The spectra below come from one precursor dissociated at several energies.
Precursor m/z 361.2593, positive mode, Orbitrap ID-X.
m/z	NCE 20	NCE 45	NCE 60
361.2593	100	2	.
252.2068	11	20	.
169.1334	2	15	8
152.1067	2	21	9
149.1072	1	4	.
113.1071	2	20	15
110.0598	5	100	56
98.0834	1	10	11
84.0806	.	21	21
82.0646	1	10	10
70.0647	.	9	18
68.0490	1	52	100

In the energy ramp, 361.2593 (C20H33N4O2+) starts as the base peak and 68.0490 (C4H6N+) ends as it.
Q: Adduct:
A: [M+H]+
Q: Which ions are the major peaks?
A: 252.2068 C14H26N3O+; 169.1334 C9H17N2O+; 152.1067 C9H14NO+; 113.1071 C6H13N2+; 110.0598 C6H8NO+; 98.0834 C5H10N2+; 84.0806 C5H10N+; 82.0646 C5H8N+
Q: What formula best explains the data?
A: C20H32N4O2
Q: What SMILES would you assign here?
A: Cc1noc(C)c1CN1CCC(OCC#CCN2CCN(C)CC2)CC1
